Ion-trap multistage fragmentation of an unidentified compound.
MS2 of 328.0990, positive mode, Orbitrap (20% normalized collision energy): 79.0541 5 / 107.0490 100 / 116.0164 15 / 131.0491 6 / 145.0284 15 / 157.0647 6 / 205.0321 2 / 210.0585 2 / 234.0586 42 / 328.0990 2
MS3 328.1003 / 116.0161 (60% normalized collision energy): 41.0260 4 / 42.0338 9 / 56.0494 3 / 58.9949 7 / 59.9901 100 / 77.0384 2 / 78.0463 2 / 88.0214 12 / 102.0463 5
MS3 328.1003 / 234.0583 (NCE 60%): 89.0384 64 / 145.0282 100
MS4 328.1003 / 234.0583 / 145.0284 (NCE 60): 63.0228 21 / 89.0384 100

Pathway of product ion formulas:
C18H18NO3S+, minus C14H12O2 gives C4H6NOS+
C18H18NO3S+, minus C6H6O gives C12H12NO2S+, minus C3H7NS gives C9H5O2+
- What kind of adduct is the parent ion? [M+H]+
- Give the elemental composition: C18H17NO3S
- Annotation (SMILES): O=C(c1cc2ccccc2o1)N1CCSC(c2ccco2)CC1
